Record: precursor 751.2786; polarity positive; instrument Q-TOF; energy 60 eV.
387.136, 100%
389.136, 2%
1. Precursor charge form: [2M+Na]+
2. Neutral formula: C18H24N2O4S
